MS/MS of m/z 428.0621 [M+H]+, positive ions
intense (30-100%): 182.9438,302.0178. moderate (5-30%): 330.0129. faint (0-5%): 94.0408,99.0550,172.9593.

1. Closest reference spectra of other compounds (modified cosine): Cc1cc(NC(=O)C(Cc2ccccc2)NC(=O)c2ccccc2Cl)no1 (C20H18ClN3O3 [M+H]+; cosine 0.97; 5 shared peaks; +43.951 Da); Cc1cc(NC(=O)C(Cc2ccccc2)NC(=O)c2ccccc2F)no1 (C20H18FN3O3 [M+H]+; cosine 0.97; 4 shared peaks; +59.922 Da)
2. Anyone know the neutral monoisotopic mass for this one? 427.0532
3. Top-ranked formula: C20H18BrN3O3
4. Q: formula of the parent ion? C20H19BrN3O3+
5. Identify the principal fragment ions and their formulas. 330.0129 C16H13BrNO2+, 302.0178 C15H13BrNO+, 182.9438 C7H4BrO+
6. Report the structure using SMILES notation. Cc1cc(NC(=O)C(Cc2ccccc2)NC(=O)c2ccccc2Br)no1
7. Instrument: Orbitrap ID-X
8. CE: merged NCE 15/20/60
